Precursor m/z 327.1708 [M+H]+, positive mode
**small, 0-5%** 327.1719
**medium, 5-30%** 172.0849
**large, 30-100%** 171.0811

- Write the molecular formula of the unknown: C19H22N2O3
- Parent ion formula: C19H23N2O3+
- Note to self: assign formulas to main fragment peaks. 171.0811 C12H11O+
- Detected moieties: amide; lactam; methoxy; benzene ring
- Identified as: (2S,4S)-N-[(4-methoxynaphthalen-2-yl)methyl]-4-methyl-6-oxopiperidine-2-carboxamide
- Propose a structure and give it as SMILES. COc1cc(CNC(=O)C2CC(C)CC(=O)N2)cc2ccccc12
- Instrument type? Bruker timsTOF Pro 2
- CE: 20 eV
- Collision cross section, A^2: 188.1
